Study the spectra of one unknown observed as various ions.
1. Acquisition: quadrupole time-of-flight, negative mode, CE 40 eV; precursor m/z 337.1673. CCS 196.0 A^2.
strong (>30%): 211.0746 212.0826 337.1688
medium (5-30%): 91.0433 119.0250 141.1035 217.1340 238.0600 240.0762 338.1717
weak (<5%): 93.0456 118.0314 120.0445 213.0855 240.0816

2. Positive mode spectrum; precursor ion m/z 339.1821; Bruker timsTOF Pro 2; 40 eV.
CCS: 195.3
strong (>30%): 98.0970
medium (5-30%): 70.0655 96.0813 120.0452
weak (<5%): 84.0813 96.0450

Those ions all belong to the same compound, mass 338.1746 from 337.1673 as [M-H]-; 338.1748 from 339.1821 as [M+H]+.
Neutral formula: C19H22N4O2. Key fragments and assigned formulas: from the [M-H]- precursor, 240.0762 C13H10N3O2-; 217.1340 C13H17N2O-; 212.0826 C12H10N3O-; 141.1035 C7H13N2O-; 119.0250 C6H3N2O-. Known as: 1-methyl-N-{3-[(pyridin-2-yl)carbamoyl]phenyl}piperidine-2-carboxamide. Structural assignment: O=C(Nc1ccccn1)c1cccc(NC(=O)C2CCCCN2C)c1.
